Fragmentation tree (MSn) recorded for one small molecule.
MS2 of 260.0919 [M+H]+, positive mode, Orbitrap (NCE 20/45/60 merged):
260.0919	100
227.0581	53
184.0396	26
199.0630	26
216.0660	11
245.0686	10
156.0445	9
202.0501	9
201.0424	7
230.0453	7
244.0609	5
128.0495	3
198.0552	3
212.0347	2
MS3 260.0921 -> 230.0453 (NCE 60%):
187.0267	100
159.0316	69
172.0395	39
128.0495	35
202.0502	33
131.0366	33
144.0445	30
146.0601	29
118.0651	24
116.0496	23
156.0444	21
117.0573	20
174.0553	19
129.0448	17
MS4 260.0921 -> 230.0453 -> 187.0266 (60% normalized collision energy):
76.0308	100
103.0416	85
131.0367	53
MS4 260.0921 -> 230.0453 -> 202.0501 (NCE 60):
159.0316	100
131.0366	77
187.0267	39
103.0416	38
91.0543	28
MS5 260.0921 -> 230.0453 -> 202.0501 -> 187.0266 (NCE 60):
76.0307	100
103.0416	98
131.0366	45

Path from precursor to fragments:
C14H14NO4+ -(C2H6)-> C12H8NO4+ -(C2H3O)-> C10H5NO3+
C14H14NO4+ -(C2H6)-> C12H8NO4+ -(CO)-> C11H8NO3+ -(CH3)-> C10H5NO3+
{"formula": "C14H13NO4", "smiles": "COc1ccc2c(OC)c3ccoc3nc2c1OC", "name": "Skimmianine"}
